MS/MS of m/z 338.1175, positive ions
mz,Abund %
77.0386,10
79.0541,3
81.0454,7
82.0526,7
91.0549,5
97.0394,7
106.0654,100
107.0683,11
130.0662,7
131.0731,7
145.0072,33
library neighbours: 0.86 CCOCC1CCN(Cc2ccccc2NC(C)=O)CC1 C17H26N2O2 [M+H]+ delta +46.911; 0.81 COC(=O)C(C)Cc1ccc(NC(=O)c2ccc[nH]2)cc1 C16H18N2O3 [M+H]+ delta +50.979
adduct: [M+H]+
neutral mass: 337.1096
candidate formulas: C15H17ClFN5O (-1.0 ppm), C15H19N3O4S (+1.8 ppm), C12H23N3O4S2 (-8.2 ppm); 68 CHNOPSFCl formulas within 10 ppm
formula: C15H19N3O4S
rdbe: 8
groups: carboxylic acid, aniline nitrogen, sulfonamide, benzene ring, pyrazole
smiles: CCC(Cc1ccc(NS(=O)(=O)c2cn[nH]c2C)cc1)C(=O)O
instrument: Bruker timsTOF Pro 2
collision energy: 60 eV
ccs: 173.3
